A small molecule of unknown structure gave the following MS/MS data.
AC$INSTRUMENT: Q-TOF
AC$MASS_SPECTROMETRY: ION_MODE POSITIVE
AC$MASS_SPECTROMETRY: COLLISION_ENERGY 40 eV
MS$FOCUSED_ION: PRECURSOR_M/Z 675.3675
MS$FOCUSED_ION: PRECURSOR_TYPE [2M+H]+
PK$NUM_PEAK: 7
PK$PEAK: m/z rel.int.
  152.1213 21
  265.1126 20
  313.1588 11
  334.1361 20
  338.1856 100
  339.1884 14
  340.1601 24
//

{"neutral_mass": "337.1790", "precursor_ion": "C40H47N6O4+", "fragments": "338.1856 C20H24N3O2+", "formula": "C20H23N3O2", "rdbe": "11", "groups": "amide; methoxy; benzene ring; piperidine; pyrimidine", "name": "1'-(6-methoxypyrimidine-4-carbonyl)-3,4-dihydro-2H-spiro[naphthalene-1,3'-piperidine]", "smiles": "COc1cc(C(=O)N2CCCC3(CCCc4ccccc43)C2)ncn1"}
